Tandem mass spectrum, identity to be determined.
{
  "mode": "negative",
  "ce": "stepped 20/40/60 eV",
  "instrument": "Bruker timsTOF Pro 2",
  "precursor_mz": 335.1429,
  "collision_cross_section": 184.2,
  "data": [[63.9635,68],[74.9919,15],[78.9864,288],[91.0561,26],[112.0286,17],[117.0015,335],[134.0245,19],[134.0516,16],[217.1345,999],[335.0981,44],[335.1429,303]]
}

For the [M-H]- case the neutral comes to 335.1429 + 1.0073 = 336.1502 Da.
The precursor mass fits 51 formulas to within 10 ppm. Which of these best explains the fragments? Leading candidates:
C11H25N6O2PS +1.3 ppm, 100%
C17H24N2O3S -1.7 ppm, 100%
C10H21FN8O2S +2.8 ppm, 100%
C15H29O4PS -6.7 ppm, 99%
C16H29ClO3S -7.2 ppm, 98%
Coverage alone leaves C17H24N2O3S and C11H25N6O2PS tied. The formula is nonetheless C17H24N2O3S (-1.7 ppm, RDBE 7).
Given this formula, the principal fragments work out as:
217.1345 C13H17N2O-, loss of C4H6O2S
117.0015 C4H5O2S-, loss of C13H18N2O
78.9864 CH3O2S-, loss of C16H20N2O
63.9635 O2S-, loss of C17H23N2O
Verdict: O=C(NC1CCS(=O)(=O)C1)N1CCCCC1Cc1ccccc1 (formula C17H24N2O3S).
